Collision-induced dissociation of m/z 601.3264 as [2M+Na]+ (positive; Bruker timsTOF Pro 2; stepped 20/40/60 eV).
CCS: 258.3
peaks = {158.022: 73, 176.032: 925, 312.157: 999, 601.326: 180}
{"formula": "C17H23NO3", "precursor_ion": "C34H46N2NaO6+", "fragments": "312.157 C17H23NNaO3+, 176.032 C7H7NNaO3+, 158.022 C7H5NNaO2+", "smiles": "Cc1ccc(C(=O)OC2CC3CC(C2C)C3(C)C)c(=O)[nH]1"}
